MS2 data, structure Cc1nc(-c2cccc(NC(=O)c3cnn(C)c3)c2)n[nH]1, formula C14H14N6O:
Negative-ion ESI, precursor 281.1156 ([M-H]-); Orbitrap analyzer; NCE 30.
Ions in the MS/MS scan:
81.0454|21  173.0833|34  199.0627|100  281.1167|25
